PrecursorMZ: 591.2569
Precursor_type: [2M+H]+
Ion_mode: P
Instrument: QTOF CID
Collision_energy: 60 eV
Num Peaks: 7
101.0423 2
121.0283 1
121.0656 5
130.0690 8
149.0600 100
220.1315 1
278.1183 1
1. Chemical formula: C15H21NO3S
2. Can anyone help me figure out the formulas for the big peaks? 149.0600 C9H9O2+, 130.0690 C6H12NS+, 121.0656 C8H9O+
3. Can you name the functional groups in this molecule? amide; benzene ring
4. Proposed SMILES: CCOc1cccc(C(=O)N2CCC(C)S(=O)CC2)c1
